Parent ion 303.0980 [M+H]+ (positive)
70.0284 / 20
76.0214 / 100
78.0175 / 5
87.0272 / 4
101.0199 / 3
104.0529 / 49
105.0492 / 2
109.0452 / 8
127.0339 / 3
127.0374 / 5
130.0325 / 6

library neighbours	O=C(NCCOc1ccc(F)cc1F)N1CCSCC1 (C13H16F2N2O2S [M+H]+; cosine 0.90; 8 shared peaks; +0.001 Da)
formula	C13H16F2N2O2S
fragments	130.0325 C5H8NOS+, 109.0452 C7H6F+, 104.0529 C4H10NS+, 76.0214 C2H6NS+, 70.0284 C3H4NO+
smiles	O=C(NCCOc1ccc(F)c(F)c1)N1CCSCC1
instrument	Bruker timsTOF Pro 2
collision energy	60 eV
ccs	170.6
